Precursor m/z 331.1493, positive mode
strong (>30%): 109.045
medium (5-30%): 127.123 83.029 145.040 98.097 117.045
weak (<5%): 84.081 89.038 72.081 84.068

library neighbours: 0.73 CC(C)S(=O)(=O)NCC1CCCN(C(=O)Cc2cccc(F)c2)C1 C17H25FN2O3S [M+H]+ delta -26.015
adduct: [M+H]+
neutral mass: 330.1413
formula: C15H23FN2O3S
name: 2-{4-[(3-fluorophenyl)methanesulfonyl]piperazin-1-yl}butan-1-ol
smiles: Fc1cccc(CS(=O)(=O)N2CCN(C(CC)CO)CC2)c1
instrument: Bruker timsTOF Pro 2
collision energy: 60 eV
ccs: 176.3
